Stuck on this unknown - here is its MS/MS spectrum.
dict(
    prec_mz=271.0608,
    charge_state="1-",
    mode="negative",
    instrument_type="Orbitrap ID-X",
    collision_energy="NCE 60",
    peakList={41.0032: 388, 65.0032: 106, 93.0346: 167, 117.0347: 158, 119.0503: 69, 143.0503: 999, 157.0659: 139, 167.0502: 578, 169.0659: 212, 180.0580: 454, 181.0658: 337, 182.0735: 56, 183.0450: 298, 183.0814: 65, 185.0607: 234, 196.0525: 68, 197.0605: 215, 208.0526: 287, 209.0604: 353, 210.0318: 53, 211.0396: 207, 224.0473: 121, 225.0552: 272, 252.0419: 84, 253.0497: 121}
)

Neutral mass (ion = [M-H]-): 271.0608 + 1.0073 = 272.0681 Da.
We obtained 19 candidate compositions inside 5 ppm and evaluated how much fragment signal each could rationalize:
C15H12O5 -1.5 ppm, 100%
C10H13ClN4O3 +1.7 ppm, 98%
C9H13N4O4P +2.3 ppm, 98%
C7H14ClFN4O4 -2.5 ppm, 95%
Candidate C15H12O5 preferred (-1.5 ppm, RDBE 10); candidates such as C10H13ClN4O3 achieve the same coverage only with more heteroatom kinds.
With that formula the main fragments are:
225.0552 C14H9O3-, loss of formic acid (or H2O + CO) (CH2O2)
211.0396 C13H7O3-, loss of C2H4O2
209.0604 C14H9O2-, loss of CH2O3
208.0526 C14H8O2-, loss of CH3O3
197.0605 C13H9O2-, loss of C2H2O3
181.0658 C13H9O-, loss of C2H2O4
180.0580 C13H8O-, loss of C2H3O4
93.0346 C6H5O-, loss of C9H6O4
41.0032 C2HO-, loss of C13H10O4
Fragments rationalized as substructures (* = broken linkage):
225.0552 *c1c(O)cc(O)cc1CC(*)c1ccc(O)cc1
93.0346 *c1ccc(O)cc1
Identity: (3R)-6,8-dihydroxy-3-(4-hydroxyphenyl)-3,4-dihydroisochromen-1-one, C15H12O5, structure O=C1OC(c2ccc(O)cc2)Cc2cc(O)cc(O)c21.
What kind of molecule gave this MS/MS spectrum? Benzenoids > Benzene and substituted derivatives > Benzoic acids and derivatives
